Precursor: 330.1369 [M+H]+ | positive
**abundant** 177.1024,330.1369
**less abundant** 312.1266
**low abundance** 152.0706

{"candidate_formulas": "C11H19F4N5S (-0.3 ppm), C18H20ClN3O (+0.4 ppm), C13H17F2N5O3 (-1.0 ppm), C16H25ClNO2P (-4.6 ppm); 20 CHNOPSFCl formulas within 5 ppm", "formula": "C18H20ClN3O", "smiles": "CCc1ccnc(C(=O)N2CCNC(c3ccc(Cl)cc3)C2)c1", "instrument": "Orbitrap ID-X", "collision_energy": "NCE 20"}
